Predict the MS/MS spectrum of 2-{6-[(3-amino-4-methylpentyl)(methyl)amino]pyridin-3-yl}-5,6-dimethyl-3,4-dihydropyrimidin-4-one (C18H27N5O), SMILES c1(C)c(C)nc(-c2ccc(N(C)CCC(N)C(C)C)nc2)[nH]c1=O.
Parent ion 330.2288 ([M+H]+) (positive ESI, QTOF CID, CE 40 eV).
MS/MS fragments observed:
# +++ above 30% of base peak
243.1246 [C13H15N4O+]
# ++ 5-30%
231.1246 [C12H15N4O+], 216.1127
# + below 5%
313.2031 [C18H25N4O+], 202.0987 [C11H12N3O+], 200.0825 [C11H10N3O+], 190.0984
